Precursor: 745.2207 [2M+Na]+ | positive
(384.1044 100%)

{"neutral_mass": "361.1150", "formula": "C17H14F3N5O", "instrument": "Bruker timsTOF Pro 2", "collision_energy": "20/40/60 eV combined", "ccs": "268.3"}
